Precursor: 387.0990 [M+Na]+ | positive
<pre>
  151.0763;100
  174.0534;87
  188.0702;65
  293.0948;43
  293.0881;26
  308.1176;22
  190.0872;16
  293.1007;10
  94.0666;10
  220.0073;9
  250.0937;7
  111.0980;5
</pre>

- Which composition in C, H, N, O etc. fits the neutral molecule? C17H20N2O5S
- What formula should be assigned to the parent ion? C17H20N2NaO5S+
- Can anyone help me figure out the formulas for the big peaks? 293.0948 C14H17N2O3S+; 174.0534 C8H9NNaO2+; 151.0763 C9H11O2+
- Which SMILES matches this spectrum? COc1ccc(CNC(=O)c2ccccc2NS(C)(=O)=O)cc1OC
- Which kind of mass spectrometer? Bruker timsTOF Pro 2
- Energy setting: 40 eV
- Collision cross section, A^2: 180.3
